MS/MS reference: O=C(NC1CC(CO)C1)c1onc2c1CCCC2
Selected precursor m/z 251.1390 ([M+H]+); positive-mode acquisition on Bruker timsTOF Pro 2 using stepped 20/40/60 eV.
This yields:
**Intense [> 30 %]** 150.0552 [C8H8NO2+] / 167.0821 [C8H11N2O2+] / 251.1395 [C13H19N2O3+]
**Moderate [5–30 %]** 67.0543 [C5H7+] / 80.0131 [C4H2NO+] / 122.0606 [C7H8NO+] / 179.0817 [C9H11N2O2+] / 233.1298 [C13H17N2O2+]
Collision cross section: 161.9
